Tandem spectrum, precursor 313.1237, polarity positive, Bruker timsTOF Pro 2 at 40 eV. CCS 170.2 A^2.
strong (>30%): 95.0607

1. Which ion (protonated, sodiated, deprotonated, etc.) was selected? [M+H]+
2. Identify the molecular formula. C15H16N6S
3. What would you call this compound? 2-(5-{[(1-methyl-1H-pyrazol-4-yl)methyl]sulfanyl}-4-(prop-2-en-1-yl)-4H-1,2,4-triazol-3-yl)pyridine
4. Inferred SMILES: n1(CC=C)c(SCc2cnn(C)c2)nnc1-c1ccccn1
